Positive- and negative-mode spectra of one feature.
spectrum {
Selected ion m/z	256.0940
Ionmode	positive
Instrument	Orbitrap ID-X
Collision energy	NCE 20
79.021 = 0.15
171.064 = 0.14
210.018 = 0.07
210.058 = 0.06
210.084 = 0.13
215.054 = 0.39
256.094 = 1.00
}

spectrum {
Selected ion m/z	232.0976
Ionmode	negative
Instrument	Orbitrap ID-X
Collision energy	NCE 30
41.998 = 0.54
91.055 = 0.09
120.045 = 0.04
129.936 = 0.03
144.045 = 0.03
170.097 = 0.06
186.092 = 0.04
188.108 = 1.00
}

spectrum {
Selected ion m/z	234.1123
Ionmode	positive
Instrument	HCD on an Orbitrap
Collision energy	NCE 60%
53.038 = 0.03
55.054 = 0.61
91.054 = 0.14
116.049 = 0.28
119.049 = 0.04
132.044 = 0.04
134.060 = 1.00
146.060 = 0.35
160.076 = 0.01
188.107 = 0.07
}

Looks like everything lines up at 233.1048 from 256.0940 as [M+Na]+; 233.1049 from 232.0976 as [M-H]-; 233.1050 from 234.1123 as [M+H]+ neutral.
Q: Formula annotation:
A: C13H15NO3
Q: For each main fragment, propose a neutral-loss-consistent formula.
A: from the [M+Na]+ precursor, 215.054 C10H10NNaO3+; 171.064 C9H10NNaO+
Q: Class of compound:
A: Organic acids and derivatives > Carboxylic acids and derivatives
Q: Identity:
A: (2R)-3-methyl-2-(1-oxo-2,3-dihydro-1H-isoindol-2-yl)butanoic acid
Q: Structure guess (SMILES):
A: CC(C)C(C(=O)O)N1Cc2ccccc2C1=O
